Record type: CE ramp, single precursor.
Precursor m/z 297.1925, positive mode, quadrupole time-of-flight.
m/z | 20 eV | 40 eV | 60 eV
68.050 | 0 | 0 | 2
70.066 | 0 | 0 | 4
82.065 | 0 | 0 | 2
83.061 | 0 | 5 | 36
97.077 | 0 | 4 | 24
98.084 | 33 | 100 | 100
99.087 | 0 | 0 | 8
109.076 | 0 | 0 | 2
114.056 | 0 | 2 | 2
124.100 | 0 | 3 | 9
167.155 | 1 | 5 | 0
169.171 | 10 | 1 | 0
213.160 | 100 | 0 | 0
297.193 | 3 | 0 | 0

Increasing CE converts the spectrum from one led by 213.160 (C11H21N2O2+) to one led by 98.084 (C5H10N2+).
Adduct	[M+H]+
Formula	C14H24N4O3
Smiles	Cc1noc(C2CN(C(CC(C)C)C(=O)O)CCN2C)n1
